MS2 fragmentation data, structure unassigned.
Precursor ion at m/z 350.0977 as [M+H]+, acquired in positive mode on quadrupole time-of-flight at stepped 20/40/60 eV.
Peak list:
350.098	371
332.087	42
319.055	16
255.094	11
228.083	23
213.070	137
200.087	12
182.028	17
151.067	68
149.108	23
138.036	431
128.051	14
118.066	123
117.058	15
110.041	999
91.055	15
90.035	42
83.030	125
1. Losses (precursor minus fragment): H2O (water) to 332.087
2. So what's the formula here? C16H16FN3O3S
3. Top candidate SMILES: N1(C(=O)Cc2ncccc2F)CCc2ccc(S(=O)(=O)NC)cc21
